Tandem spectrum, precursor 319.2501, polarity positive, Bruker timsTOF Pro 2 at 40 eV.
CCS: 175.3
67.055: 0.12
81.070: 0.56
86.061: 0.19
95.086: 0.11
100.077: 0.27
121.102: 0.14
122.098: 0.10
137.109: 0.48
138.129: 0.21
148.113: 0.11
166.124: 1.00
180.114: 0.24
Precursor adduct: [M+H]+
Candidate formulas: C18H30N4O (+2.7 ppm), C11H27FN10 (+7.6 ppm), C15H34N4OS (-7.9 ppm); 8 CHNOPSFCl formulas within 10 ppm
State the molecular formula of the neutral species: C18H30N4O
Ion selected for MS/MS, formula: C18H31N4O+
Anyone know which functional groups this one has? urea; pyrrolidine; pyrazole
Molecular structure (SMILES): Cc1nn(C)c(C)c1CCNC(=O)N1CCCC1C1CCCC1
Name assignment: 2-cyclopentyl-N-[2-(1,3,5-trimethyl-1H-pyrazol-4-yl)ethyl]pyrrolidine-1-carboxamide
